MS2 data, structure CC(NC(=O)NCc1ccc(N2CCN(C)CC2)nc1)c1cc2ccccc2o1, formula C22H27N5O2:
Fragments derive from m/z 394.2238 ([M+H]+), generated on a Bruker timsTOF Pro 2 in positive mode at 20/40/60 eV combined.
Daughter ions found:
peaks <- data.frame(mz_values = c(176.0826, 394.2239, 190.1345, 337.1652, 134.0842, 178.1344, 133.0765, 202.0982, 121.0764, 150.1032, 145.0653, 106.0653, 233.1400, 133.0398, 161.1078, 147.0920),
  intensity_values = c(100, 57, 42, 14, 12, 10, 9, 8, 6, 6, 5, 3, 3, 3, 2, 2),
  annotation = c("C9H10N3O+", "C22H28N5O2+", "C11H16N3+", "C19H21N4O2+", "C8H10N2+", "C10H16N3+", "C8H9N2+", "C11H12N3O+", "C7H9N2+", "C8H12N3+", "C10H9O+", NA, "C12H17N4O+", "C7H5N2O+", "C10H13N2+", "C9H11N2+"))
CCS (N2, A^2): 192.2
